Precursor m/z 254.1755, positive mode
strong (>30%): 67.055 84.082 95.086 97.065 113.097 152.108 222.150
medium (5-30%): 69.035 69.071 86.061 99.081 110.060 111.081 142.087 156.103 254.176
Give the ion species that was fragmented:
[M+H]+
Formula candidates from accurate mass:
C7H23N7OS (-1.0 ppm), C14H23NO3 (+1.7 ppm), C12H25F2NS (+2.6 ppm), C11H24FNO4 (-2.8 ppm), C7H20FN7O2 (+7.8 ppm); 8 CHNOPSFCl formulas within 10 ppm
Which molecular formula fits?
C14H23NO3
What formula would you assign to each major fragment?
222.150 C13H20NO2+, 156.103 C8H14NO2+, 152.108 C9H14NO+, 113.097 C7H13O+, 97.065 C6H9O+, 95.086 C7H11+, 84.082 C5H10N+, 67.055 C5H7+
NEUTRAL_LOSSES:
CH4O (methanol) to 222.150
Can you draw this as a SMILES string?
C=C(C)C1OCCC1C(=O)NC1CCCC1OC
Which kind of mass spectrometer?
Bruker timsTOF Pro 2
Collision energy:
20/40/60 eV combined
Collision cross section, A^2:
157.2
